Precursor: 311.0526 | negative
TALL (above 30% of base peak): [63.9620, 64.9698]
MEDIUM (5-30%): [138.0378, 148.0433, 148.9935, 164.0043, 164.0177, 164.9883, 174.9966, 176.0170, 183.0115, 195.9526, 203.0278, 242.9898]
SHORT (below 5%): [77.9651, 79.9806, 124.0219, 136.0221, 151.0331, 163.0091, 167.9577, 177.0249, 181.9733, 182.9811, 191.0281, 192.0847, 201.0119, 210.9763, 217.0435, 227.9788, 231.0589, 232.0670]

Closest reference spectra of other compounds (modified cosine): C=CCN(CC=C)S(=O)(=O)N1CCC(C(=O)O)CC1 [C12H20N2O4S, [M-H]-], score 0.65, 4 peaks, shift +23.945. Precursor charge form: [M-H]-. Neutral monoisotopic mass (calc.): 312.0602. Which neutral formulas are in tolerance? C12H18ClFO4S (+0.1 ppm), C13H16N2O3S2 (-1.1 ppm), C12H12N2O8 (+1.6 ppm), C10H14F2N2O5S (+2.3 ppm), C10H17O9P (-3.7 ppm); 38 CHNOPSFCl formulas within 5 ppm. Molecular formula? C13H16N2O3S2. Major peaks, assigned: 195.9526 C7H2NO2S2-, 164.0177 C8H6NOS-, 138.0378 C7H8NS-, 64.9698 HO2S-, 63.9620 O2S-. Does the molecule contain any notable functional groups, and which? sulfonamide, benzene ring, thiazole. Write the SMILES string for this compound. C1CCC(NS(=O)(=O)c2ccc3c(c2)sc(=O)n3C)C1. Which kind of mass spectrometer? Orbitrap ID-X. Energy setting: NCE 60.
